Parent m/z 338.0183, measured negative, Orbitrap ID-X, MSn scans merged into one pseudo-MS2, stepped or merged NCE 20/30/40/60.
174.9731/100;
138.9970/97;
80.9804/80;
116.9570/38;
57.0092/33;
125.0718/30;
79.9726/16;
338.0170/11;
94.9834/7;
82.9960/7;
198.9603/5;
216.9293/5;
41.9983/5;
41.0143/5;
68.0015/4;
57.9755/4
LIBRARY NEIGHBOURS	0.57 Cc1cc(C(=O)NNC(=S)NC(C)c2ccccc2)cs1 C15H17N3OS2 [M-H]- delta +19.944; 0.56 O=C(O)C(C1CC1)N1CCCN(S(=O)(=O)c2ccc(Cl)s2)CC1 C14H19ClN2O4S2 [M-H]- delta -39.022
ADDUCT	[M-H]-
FORMULA	C14H14ClN3OS2
PRECURSOR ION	C14H13ClN3OS2-
CLASS	Thiophene carboxylic acids and derivatives
SMILES	CC(NC(=S)NNC(=O)c1ccc(Cl)s1)c1ccccc1
NAME	2-[(5-chloro-2-thienyl)carbonyl]-N-(1-phenylethyl)hydrazinecarbothioamide
